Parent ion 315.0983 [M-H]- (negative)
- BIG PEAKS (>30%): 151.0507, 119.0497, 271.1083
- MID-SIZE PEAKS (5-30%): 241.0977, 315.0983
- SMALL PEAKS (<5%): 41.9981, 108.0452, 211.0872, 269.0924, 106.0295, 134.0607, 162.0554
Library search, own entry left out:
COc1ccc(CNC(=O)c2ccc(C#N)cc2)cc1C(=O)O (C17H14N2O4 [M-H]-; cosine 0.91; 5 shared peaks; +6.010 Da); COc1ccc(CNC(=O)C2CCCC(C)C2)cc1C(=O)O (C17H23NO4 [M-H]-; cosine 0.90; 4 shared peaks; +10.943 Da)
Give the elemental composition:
C16H16N2O5
Are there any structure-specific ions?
41.9981 = cyanate
Which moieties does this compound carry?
carboxylic acid, amide, methoxy, benzene ring, pyridine
Give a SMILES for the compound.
c1cc(CNC(=O)c2ccc(OC)nc2)cc(C(=O)O)c1OC
Which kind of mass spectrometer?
Orbitrap ID-X
Energy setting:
15% (normalized)
